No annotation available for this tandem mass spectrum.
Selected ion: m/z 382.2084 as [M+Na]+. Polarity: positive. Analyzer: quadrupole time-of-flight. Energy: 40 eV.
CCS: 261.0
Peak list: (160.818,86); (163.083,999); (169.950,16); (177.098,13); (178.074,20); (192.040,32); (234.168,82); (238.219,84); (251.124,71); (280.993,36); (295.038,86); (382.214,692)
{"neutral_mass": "359.2209", "precursor_ion": "C20H29N3NaO3+", "fragments": "163.083 C7H12N2NaO+", "formula": "C20H29N3O3", "rdbe": "8", "groups": "amide; methoxy; urea; benzene ring", "smiles": "CNC(=O)C1CCCC1NC(=O)NCC1CCCc2cc(OC)ccc21"}
